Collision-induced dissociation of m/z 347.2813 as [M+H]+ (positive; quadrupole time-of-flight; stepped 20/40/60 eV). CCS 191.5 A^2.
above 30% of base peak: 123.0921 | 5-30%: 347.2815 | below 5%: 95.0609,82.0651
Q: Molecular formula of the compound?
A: C20H34N4O
Q: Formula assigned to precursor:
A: C20H35N4O+
Q: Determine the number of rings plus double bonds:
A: 6
Q: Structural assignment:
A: O=C(CC1CCCCC1)NC1CCN(Cc2cn(C)nc2CC)CC1
